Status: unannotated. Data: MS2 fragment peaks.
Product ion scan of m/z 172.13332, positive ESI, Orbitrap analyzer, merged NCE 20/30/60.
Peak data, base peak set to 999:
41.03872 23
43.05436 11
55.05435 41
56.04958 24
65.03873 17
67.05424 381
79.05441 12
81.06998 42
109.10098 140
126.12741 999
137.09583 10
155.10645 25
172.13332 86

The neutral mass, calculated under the [M+H]+ assumption, is 172.13332 - 1.0073 = 171.1260 Da.
Within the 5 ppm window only C9H17NO2 is returned (error +0.7 ppm, RDBE 2).
The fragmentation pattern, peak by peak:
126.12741 C8H16N+, loss of formic acid (or H2O + CO) (CH2O2)
109.10098 C8H13+, loss of CH5NO2
81.06998 C6H9+, loss of C3H9NO2
67.05424 C5H7+, loss of C4H11NO2
55.05435 C4H7+, loss of C5H11NO2
Cleaved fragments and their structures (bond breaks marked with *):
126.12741 *C1(N)CCC(CC)CC1
109.10098 *C1(*)CCC(CC)CC1
Our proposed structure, CCC1CCC(N)(C(=O)O)CC1, matches the formula C9H17NO2.
